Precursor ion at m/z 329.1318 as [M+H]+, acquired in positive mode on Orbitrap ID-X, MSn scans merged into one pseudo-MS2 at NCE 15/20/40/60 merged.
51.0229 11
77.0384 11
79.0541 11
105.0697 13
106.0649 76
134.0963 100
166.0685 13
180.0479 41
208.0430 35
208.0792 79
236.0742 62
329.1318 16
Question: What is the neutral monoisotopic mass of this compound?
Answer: 328.1245
Question: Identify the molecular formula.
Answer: C18H20N2O2S
Question: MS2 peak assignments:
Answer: 236.0742 C12H14NO2S+, 208.0792 C11H14NOS+, 208.0430 C10H10NO2S+, 180.0479 C9H10NOS+, 166.0685 C9H12NS+, 134.0963 C9H12N+, 106.0649 C7H8N+, 105.0697 C8H9+
Question: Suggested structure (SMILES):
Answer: Cc1ccc(NC(=O)CSCC(=O)Nc2ccccc2)c(C)c1
